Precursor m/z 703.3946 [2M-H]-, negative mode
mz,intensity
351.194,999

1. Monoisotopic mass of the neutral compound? 352.2012
2. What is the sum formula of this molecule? C19H24N6O
3. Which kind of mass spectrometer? Bruker timsTOF Pro 2
4. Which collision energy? 40 eV
5. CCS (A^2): 256.2
